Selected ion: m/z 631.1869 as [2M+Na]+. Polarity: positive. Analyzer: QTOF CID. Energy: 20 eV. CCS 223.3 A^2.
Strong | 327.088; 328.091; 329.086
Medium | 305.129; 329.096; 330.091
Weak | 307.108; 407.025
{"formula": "C16H17ClN2O2"}
